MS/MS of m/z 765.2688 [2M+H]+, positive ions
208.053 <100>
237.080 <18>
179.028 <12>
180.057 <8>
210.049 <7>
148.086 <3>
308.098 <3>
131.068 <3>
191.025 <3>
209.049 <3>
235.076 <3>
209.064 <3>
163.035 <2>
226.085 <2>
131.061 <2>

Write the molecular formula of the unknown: C19H19ClN6O
Exercise: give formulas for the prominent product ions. 237.080 C12H14ClN2O+; 208.053 C11H11ClNO+; 180.057 C10H11ClN+
Substructures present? amide, secondary amine, benzene ring, pyrrolidine, aryl chloride
Report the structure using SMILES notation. O=C(NCc1nnnn1-c1ccccc1)C1CNCC1c1ccc(Cl)cc1
Instrument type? Bruker timsTOF Pro 2
Which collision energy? 60 eV
CCS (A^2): 280.6
